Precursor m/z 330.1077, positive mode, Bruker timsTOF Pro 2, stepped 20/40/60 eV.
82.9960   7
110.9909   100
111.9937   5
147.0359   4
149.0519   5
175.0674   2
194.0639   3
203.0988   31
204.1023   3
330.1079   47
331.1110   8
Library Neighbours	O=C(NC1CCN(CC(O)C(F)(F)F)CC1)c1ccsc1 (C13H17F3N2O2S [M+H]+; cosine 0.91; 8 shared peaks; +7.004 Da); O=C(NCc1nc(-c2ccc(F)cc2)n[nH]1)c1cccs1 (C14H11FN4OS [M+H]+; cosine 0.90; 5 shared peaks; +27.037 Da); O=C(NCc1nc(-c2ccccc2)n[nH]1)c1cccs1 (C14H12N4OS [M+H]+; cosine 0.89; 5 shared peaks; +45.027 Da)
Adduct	[M+H]+
Candidate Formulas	C11H15F4N3O4 (+1.7 ppm), C17H16FN3OS (+1.9 ppm), C10H13F2N9S (+6.5 ppm); 60 CHNOPSFCl formulas within 10 ppm
Formula	C17H16FN3OS
Fragments	203.0988 C12H12FN2+, 149.0519 C8H6FN2+, 110.9909 C5H3OS+
Name	N-[1-(4-cyano-2-fluorophenyl)piperidin-4-yl]thiophene-3-carboxamide
Smiles	N#Cc1ccc(N2CCC(NC(=O)c3ccsc3)CC2)c(F)c1
